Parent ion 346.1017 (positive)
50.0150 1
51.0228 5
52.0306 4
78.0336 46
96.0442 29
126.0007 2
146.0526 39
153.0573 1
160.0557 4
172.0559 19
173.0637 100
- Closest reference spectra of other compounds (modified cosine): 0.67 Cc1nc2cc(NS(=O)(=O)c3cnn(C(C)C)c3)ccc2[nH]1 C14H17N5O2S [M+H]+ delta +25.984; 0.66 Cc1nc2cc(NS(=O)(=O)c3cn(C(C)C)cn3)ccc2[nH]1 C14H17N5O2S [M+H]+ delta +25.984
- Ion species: [M+H]+
- Best-fit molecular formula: C17H16FN3O2S
- Precursor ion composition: C17H17FN3O2S+
- Annotate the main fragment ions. 172.0559 C11H7FN+; 160.0557 C10H7FN+; 78.0336 C5H4N+
- What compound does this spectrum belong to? Vonoprazan
- SMILES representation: CNCc1cc(-c2ccccc2F)n(S(=O)(=O)c2cccnc2)c1
- MS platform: Orbitrap ID-X
- Collision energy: NCE 60
